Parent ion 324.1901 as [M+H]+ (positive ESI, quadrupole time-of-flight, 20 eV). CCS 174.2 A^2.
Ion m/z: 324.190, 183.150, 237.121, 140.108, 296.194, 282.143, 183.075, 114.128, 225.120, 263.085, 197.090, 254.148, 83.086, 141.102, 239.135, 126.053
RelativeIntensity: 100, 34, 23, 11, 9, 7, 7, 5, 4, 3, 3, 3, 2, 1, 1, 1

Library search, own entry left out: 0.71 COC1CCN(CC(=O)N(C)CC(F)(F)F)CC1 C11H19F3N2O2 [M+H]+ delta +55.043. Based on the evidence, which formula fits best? C14H24F3N3O2. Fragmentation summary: 296.194 C13H25F3N3O+; 282.143 C11H19F3N3O2+; 237.121 C10H16F3N2O+; 183.150 C10H19N2O+; 140.108 C8H14NO+. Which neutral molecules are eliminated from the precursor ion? CO (carbon monoxide) to 296.194, C3H6 (propene) to 282.143. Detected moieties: amide; lactam; tertiary amine; piperazine; trifluoromethyl. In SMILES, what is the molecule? CC(C)N1C(=O)CN(CC(=O)N(C)CC(F)(F)F)CC1(C)C.
